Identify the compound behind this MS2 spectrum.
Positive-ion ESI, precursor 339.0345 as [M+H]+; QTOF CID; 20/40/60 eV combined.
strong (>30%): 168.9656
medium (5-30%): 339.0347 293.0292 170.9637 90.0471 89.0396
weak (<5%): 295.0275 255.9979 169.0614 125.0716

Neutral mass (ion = [M+H]+): 339.0345 - 1.0073 = 338.0272 Da.
Allowing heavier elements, C14H15BrN2O3 fits at +1.8 ppm (RDBE 8).
Explained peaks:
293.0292 C13H14BrN2O+, loss of formic acid (or H2O + CO) (CH2O2)
168.9656 C7H6Br+, loss of C7H10N2O3
90.0471 C7H6+, loss of C7H10BrN2O3
89.0396 C7H5+, loss of C7H11BrN2O3
Our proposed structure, Cc1conc1CN(CC(=O)O)Cc1cccc(Br)c1, matches the formula C14H15BrN2O3.
